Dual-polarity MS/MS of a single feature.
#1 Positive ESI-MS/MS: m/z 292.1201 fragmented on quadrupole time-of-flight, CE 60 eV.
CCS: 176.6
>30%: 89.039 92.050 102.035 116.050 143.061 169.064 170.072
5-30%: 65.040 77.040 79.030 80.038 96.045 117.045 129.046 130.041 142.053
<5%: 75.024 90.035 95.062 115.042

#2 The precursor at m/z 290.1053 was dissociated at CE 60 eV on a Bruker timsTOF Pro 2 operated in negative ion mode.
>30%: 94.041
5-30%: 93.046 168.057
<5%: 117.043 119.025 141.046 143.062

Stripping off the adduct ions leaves 291.1128 from 292.1201 as [M+H]+; 291.1126 from 290.1053 as [M-H]-.
Which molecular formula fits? C16H13N5O
Major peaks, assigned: from the [M-H]- precursor, 168.057 C10H6N3-; 94.041 C4H4N3-; 93.046 C5H5N2-
Canonical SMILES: O=C(Nc1ccncc1)c1cccc(Nc2cnccn2)c1
Molecule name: 3-[(pyrazin-2-yl)amino]-N-(pyridin-4-yl)benzamide
